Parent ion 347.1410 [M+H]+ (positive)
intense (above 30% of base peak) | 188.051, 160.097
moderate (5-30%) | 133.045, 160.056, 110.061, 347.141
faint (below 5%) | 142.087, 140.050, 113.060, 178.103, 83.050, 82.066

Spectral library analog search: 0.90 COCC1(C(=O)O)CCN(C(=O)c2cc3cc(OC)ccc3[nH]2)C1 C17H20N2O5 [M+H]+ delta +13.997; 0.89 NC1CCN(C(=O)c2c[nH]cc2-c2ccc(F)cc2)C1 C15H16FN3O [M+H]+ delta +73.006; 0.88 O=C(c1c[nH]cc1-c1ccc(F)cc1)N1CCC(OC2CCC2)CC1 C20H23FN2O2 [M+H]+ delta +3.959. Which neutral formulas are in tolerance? C18H19FN2O4 (+2.4 ppm), C16H24F2N2S2 (-3.4 ppm), C14H25ClF2O5 (-6.2 ppm), C15H19N6O2P (+8.7 ppm), C16H18F4N2O2 (+9.5 ppm); 79 CHNOPSFCl formulas within 10 ppm. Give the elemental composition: C18H19FN2O4. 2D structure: c1cc(F)ccc1-c1c[nH]cc1C(=O)N1CCC(COC)(C(=O)O)C1. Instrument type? Bruker timsTOF Pro 2. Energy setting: stepped 20/40/60 eV. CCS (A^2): 181.0.
